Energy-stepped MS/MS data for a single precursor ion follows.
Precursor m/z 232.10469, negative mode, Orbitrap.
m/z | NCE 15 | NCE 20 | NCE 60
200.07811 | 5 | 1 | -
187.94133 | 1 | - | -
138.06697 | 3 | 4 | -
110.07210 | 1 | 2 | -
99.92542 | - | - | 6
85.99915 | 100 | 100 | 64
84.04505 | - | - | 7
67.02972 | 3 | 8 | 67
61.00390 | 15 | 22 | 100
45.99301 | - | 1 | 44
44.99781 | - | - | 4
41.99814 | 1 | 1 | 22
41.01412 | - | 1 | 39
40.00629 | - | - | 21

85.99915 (CN3O2-) rules the low-energy spectrum, and 61.00390 (HN2O2-) rules the high-energy one.
Q: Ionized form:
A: [M-H]-
Q: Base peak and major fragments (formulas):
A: 85.99915 CN3O2-; 67.02972 C3H3N2-; 61.00390 HN2O2-; 45.99301 NO2-; 41.99814 CNO-; 41.01412 CHN2-; 40.00629 CN2-
Q: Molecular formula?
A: C7H15N5O4
Q: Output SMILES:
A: COC(=O)C(N)CCCN=C(N)N[N+](=O)[O-]
Q: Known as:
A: methyl (2S)-2-amino-5-[(N-nitrocarbamimidoyl)amino]pentanoate
